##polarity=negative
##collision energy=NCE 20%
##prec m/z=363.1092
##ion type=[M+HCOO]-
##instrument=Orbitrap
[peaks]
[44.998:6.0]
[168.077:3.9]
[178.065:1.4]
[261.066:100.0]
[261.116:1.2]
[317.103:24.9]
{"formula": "C10H18N6O4S", "smiles": "CNS(=O)(=O)N1CCN(C(=O)Cn2ncn(C)c2=O)CC1"}
